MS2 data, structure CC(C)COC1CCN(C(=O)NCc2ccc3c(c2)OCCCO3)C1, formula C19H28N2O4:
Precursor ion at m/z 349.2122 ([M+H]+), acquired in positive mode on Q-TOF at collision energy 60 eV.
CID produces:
#Peak m/z	height (%)	Annotation
135.0445	100.0	C8H7O2+
123.0445	22.0	C7H7O2+
163.0758	20.5	C10H11O2+
107.0493	13.1	C7H7O+
70.0655	6.6	C4H8N+
117.0692	5.0	C9H9+
105.0346	4.5	C7H5O+
68.0510	3.9	C4H6N+
77.0386	3.7	C6H5+
107.0461	3.4
79.0554	3.2	C6H7+
77.0468	3.0
115.0535	2.9	C9H7+
91.0554	2.3	C7H7+
107.0849	2.3	C8H11+
148.0496	2.1
